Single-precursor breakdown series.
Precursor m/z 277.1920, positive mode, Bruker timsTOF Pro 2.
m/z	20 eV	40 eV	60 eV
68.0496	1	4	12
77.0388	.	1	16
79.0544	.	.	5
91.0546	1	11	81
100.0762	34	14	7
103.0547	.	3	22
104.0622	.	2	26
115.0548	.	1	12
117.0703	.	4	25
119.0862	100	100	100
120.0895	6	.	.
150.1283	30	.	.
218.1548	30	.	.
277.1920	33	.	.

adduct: [M+H]+
fragments: 218.1548 C14H20NO+, 150.1283 C10H16N+, 119.0862 C9H11+, 117.0703 C9H9+, 115.0548 C9H7+, 104.0622 C8H8+, 103.0547 C8H7+, 100.0762 C5H10NO+
formula: C16H24N2O2
smiles: COC1CNC(C(=O)N(C)Cc2cc(C)ccc2C)C1
